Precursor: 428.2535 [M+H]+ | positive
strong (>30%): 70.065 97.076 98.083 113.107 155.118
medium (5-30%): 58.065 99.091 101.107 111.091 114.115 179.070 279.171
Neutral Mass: 427.2471
Formula: C24H33N3O4
Smiles: COc1ccccc1OCC(O)CN1CCN(CC(=O)Nc2c(C)cccc2C)CC1
Name: ranolazine
Instrument: Orbitrap ID-X
Collision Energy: NCE 45%
